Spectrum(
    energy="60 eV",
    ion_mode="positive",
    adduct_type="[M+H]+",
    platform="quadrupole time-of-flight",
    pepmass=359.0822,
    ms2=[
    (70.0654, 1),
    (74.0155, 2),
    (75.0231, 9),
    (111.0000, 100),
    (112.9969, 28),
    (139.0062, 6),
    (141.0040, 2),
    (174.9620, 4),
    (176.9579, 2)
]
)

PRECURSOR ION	C15H20ClN2O4S+
FRAGMENTS	174.9620 C6H4ClO2S+; 111.0000 C6H4Cl+; 75.0231 C6H3+
FORMULA	C15H19ClN2O4S
GROUPS	amide; sulfonamide; benzene ring; morpholine; pyrrolidine; aryl chloride
SMILES	c1cc(Cl)ccc1S(=O)(=O)N1CCCC1C(=O)N1CCOCC1
